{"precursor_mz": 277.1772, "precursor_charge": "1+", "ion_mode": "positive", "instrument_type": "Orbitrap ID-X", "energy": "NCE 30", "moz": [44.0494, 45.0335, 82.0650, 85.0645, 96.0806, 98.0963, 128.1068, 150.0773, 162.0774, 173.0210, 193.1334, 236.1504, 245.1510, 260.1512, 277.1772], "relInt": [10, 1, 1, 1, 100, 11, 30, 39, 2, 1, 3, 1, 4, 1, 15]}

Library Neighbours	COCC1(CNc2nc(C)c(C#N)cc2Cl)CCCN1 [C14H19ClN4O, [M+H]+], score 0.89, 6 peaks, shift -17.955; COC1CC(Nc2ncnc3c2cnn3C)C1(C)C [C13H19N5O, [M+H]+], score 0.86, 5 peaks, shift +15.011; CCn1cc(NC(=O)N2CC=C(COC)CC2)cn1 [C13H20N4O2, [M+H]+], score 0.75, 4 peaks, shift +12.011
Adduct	[M+H]+
Neutral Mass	276.1699
Formula	C13H20N6O
Fragments	245.1510 C12H17N6+, 150.0773 C6H8N5+, 128.1068 C7H14NO+, 98.0963 C6H12N+, 96.0806 C6H10N+, 44.0494 C2H6N+
Neutral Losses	CH4O (methanol) to 245.1510
Smiles	COCC1(CNc2cc(C)nc3ncnn23)CCCN1
